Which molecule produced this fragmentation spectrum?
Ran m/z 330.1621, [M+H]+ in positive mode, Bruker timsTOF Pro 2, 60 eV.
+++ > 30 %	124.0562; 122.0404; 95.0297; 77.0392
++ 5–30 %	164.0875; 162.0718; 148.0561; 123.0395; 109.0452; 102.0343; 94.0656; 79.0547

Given [M+H]+, one obtains M = 330.1621 - 1.0073 = 329.1548 Da.
The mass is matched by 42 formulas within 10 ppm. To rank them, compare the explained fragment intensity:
C18H20FN3O2 +2.6 ppm, 96%
C13H18F3N7 -8.4 ppm, 96%
C23H20FN -9.6 ppm, 96%
Fragment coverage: C18H20FN3O2 equals C13H18F3N7. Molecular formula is C18H20FN3O2 (+2.6 ppm, RDBE 10).
Explaining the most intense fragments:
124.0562 C7H7FN+, loss of C11H14N2O2
122.0404 C7H5FN+, loss of C11H16N2O2
95.0297 C6H4F+, loss of C12H17N3O2
94.0656 C6H8N+, loss of C12H13FN2O2
79.0547 C6H7+, loss of C12H14FN3O2
The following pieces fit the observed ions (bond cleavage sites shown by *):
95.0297 *c1ccccc1F
79.0547 *c1ccccc1*
The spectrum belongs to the C18H20FN3O2 compound CCc1cc(C(=O)NC2CCN(c3ccccc3F)C2)cc(=O)[nH]1.
Without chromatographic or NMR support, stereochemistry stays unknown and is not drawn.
